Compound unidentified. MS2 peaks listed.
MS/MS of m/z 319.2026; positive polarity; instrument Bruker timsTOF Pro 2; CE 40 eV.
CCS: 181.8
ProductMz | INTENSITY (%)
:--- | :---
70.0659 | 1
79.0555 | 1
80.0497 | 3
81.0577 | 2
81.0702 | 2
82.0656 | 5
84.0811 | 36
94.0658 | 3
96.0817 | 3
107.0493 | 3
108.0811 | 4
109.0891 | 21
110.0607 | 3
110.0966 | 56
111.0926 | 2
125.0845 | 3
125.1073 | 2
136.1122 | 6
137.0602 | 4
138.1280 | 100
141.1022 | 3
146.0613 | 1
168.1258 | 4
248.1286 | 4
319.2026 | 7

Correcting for [M+H]+, the parent compound comes out at 319.2026 - 1.0073 = 318.1953 Da.
Searched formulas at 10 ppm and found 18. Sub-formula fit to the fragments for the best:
C11H26N8OS +0.9 ppm, 100%
C18H26N2O3 +3.1 ppm, 100%
C13H27ClN6O +5.8 ppm, 98%
C12H27N6O2P +6.3 ppm, 100%
C11H23FN8O2 +7.9 ppm, 100%
Tied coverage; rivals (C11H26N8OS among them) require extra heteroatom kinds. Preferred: C18H26N2O3, +3.1 ppm, RDBE 7.
Proposed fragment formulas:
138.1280 C9H16N+, loss of C9H11NO3
137.0602 C8H9O2+, loss of C10H18N2O
136.1122 C9H14N+, loss of C9H13NO3
110.0966 C7H12N+, loss of C11H15NO3
109.0891 C7H11N+, loss of C11H16NO3
84.0811 C5H10N+, loss of C13H17NO3; tetrahydropyridinium (piperidine type)
82.0656 C5H8N+, loss of C13H19NO3
Bond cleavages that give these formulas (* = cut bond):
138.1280 *C1CCN(C2CCC2)CC1
137.0602 *COc1ccc(CO)cc1
136.1122 *C1CCN(C2CCC2)CC1
Taken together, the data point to O=C(COc1ccc(CO)cc1)NC1CCN(C2CCC2)CC1 (C18H26N2O3).
